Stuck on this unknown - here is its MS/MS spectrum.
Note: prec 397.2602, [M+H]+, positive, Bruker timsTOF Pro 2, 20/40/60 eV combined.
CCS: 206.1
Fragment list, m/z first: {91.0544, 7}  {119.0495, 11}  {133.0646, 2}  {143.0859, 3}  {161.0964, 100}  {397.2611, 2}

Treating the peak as [M+H]+ leaves a neutral of 397.2602 - 1.0073 = 396.2529 Da.
formula_candidates=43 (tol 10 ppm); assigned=C23H32N4O2; error=+1.0 ppm; rdbe=10
Explaining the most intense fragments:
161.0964 C11H13O+, loss of C12H20N4O
119.0495 C8H7O+, loss of C15H26N4O
91.0544 C7H7+, loss of C16H26N4O2; benzyl/tropylium
Fragment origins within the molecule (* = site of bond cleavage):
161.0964 *Cc1ccc2c(c1)CC(C)(C)O2
Identified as Cc1nn(C)c(C)c1C1C(CNCc2ccc3c(c2)CC(C)(C)O3)CC(=O)N1C (molecular formula C23H32N4O2).
